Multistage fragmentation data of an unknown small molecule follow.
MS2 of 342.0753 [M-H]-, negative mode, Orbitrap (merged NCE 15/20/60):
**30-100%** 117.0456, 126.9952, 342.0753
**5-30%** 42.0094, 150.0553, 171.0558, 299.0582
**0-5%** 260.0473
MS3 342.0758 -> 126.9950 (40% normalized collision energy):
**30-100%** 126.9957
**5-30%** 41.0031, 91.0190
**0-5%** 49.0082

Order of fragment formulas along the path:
C16H13ClN5O2- -(C10H9N5O)-> C6H4ClO-
formula	C16H14ClN5O2
smiles	O=C(COc1ccc(Cl)cc1)NCc1nnnn1-c1ccccc1
